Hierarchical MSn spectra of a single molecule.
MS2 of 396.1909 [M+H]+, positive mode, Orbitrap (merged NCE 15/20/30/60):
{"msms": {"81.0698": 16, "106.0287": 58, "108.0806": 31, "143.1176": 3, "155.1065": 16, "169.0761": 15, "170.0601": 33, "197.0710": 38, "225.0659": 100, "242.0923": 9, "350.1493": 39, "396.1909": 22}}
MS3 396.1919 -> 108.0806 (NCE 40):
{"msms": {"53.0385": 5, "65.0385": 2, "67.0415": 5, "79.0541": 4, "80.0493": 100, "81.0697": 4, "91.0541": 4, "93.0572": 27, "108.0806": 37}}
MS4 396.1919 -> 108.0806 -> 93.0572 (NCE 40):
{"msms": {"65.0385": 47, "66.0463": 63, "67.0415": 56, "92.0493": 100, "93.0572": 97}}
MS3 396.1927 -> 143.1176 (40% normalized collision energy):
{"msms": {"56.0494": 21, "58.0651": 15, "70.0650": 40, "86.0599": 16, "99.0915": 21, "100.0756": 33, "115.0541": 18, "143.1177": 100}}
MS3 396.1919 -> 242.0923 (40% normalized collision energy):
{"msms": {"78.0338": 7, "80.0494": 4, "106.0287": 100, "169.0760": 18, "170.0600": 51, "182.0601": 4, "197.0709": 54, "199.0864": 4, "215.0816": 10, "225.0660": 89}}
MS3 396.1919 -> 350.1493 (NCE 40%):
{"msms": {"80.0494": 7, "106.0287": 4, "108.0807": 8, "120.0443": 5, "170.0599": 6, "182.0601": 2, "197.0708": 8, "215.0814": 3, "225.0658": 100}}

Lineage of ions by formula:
C22H26N3O4+ -(C15H16N2O4)-> C7H10N+ -(CH3)-> C6H7N+
C22H26N3O4+ -(C9H14O2)-> C13H12N3O2+
C22H26N3O4+ -(C2H6O)-> C20H20N3O3+
1. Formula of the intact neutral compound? C22H25N3O4
2. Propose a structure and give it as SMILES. CCOC1CC(NC(=O)c2cccc(NC(=O)c3cccnc3)c2)C12CCCO2
